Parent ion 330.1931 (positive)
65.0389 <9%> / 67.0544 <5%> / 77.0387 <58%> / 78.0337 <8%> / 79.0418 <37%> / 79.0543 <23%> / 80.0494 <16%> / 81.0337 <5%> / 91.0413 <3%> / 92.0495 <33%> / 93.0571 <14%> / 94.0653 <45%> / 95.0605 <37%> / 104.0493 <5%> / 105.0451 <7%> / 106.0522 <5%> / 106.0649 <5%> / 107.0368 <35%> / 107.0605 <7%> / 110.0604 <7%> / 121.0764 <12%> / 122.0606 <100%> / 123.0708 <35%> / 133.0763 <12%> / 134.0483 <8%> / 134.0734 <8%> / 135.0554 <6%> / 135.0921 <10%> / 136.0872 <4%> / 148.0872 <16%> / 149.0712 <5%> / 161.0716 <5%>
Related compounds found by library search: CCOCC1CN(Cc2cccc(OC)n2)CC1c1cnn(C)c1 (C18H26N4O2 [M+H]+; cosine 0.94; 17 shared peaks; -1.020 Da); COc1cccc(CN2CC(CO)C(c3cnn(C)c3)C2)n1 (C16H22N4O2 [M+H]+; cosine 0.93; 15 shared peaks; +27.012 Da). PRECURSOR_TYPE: [M+H]+. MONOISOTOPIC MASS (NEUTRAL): 329.1852. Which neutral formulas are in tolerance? C17H23N5O2 (+2.0 ppm), C11H25F2N5O4 (-5.0 ppm), C12H23F4N5O (+5.9 ppm), C10H28FN7S2 (+8.1 ppm), C15H22F3N5 (+9.4 ppm); 26 CHNOPSFCl formulas within 10 ppm. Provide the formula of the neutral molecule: C17H23N5O2. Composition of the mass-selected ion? C17H24N5O2+. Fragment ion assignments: 122.0606 C7H8NO+, 94.0653 C6H8N+, 77.0387 C6H5+. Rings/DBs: 9. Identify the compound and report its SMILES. CNC(=O)C1CN(Cc2cccc(OC)n2)CC1c1cnn(C)c1. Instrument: Bruker timsTOF Pro 2. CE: 60 eV. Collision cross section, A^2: 180.0.
